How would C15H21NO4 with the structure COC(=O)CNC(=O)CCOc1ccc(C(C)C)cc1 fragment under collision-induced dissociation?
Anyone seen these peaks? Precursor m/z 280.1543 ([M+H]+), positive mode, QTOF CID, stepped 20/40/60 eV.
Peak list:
tall (above 30% of base peak): 107.050 [C7H7O+]	149.060 [C9H9O2+] | medium (5-30%): 77.039 [C6H5+]	79.055 [C6H7+]	90.055 [C3H8NO2+]	103.054 [C8H7+]	121.029	191.107 [C12H15O2+] | short (below 5%): 131.050 [C9H7O+]	144.066 [C6H10NO3+]	220.134 [C13H18NO2+]	262.145 [C15H20NO3+]
